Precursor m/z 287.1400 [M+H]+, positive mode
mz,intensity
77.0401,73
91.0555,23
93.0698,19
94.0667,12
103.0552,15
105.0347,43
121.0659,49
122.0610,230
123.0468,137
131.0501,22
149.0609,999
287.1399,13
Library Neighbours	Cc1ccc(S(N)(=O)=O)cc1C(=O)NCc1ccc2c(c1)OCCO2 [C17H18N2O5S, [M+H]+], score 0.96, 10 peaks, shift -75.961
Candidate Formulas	C9H24ClN4O2P (+0.6 ppm), C8H20ClFN6O2 (+2.4 ppm), C16H18N2O3 (+3.4 ppm), C13H22ClF3O (+5.6 ppm), C11H19ClN6O (+6.4 ppm); 30 CHNOPSFCl formulas within 10 ppm
Formula	C16H18N2O3
Smiles	Cc1cc(C)c(C(=O)NCc2ccc3c(c2)OCCO3)[nH]1
Instrument	Bruker timsTOF Pro 2
Collision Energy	stepped 20/40/60 eV
